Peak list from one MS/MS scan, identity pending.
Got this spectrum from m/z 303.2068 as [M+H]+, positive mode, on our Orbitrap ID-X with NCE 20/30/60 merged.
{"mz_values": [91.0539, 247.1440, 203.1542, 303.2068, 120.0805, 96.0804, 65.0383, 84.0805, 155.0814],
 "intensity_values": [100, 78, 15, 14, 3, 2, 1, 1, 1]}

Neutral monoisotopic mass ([M+H]+): 303.2068 - 1.0073 = 302.1995 Da
Formula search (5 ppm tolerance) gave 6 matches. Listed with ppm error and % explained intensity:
C18H26N2O2 +0.3 ppm, 100%
C8H24F2N8O2 +1.6 ppm, 39%
C11H26N8S -2.0 ppm, 53%
C15H27FN2O3 -3.5 ppm, 3%
m/z 203.1542 fits C18H26N2O2 (as C13H19N2+) and rules out C11H26N8S.
We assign C18H26N2O2, which fits the MS/MS peaks best (+0.3 ppm; RDBE = 7).
Breaking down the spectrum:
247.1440 C14H19N2O2+, loss of butene (C4H8)
203.1542 C13H19N2+, loss of C5H8O2 (Boc group as isobutene + CO2)
120.0805 C8H10N+, loss of C10H17NO2
91.0539 C7H7+, loss of C11H20N2O2; benzyl/tropylium
Give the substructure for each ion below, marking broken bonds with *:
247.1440 *OC(=O)N1CCC2(CN(Cc3ccccc3)C2)C1
203.1542 *N1CCC2(C1)CN(Cc1ccccc1)C2
91.0539 *Cc1ccccc1
Taken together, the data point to CC(C)(C)OC(=O)N1CCC2(CN(Cc3ccccc3)C2)C1 (C18H26N2O2).
